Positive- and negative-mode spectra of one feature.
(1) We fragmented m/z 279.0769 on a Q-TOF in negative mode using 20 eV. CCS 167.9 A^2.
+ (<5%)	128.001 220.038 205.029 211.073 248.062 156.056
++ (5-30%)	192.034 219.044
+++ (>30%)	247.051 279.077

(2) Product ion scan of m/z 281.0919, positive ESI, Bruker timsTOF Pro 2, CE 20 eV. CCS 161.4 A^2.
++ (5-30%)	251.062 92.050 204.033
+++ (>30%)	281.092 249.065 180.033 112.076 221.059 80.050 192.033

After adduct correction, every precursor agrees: 280.0842 from 279.0769 as [M-H]-; 280.0846 from 281.0919 as [M+H]+.
FORMULA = C11H13ClN6O
FRAGMENTS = from the [M+H]+ precursor, 249.065 C10H10ClN6+; 192.033 C9H7ClN3+; 180.033 C8H7ClN3+; 80.050 C5H6N+
SMILES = c1nc(N2CC(OC)C(c3c[nH]nn3)C2)ncc1Cl
NAME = 5-chloro-2-[(3S,4S)-3-methoxy-4-(1H-1,2,3-triazol-4-yl)pyrrolidin-1-yl]pyrimidine
